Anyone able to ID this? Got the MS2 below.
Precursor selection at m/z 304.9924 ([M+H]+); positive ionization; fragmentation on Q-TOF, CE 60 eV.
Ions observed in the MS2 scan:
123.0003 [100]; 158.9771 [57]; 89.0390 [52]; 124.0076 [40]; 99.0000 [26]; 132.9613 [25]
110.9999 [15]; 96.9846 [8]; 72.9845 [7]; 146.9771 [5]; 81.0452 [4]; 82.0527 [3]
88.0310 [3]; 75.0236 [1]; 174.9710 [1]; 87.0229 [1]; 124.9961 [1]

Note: [M+H]+ assumed; M = 304.9924 - 1.0073 = 303.9851 Da.
Formula: C11H10Cl2N2O2S, +3.7 ppm, RDBE 7 (one of 68 candidates at 10 ppm).
Peak-by-peak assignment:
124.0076 C7H5Cl+, loss of C4H6ClN2O2S
123.0003 C7H4Cl+, loss of C4H7ClN2O2S
110.9999 C6H4Cl+, loss of C5H7ClN2O2S
89.0390 C7H5+, loss of C4H6Cl2N2O2S
81.0452 C4H5N2+, loss of C7H6Cl2O2S
Annotation: Cc1c(Cl)ccc(S(=O)(=O)n2ccnc2C)c1Cl, C11H10Cl2N2O2S
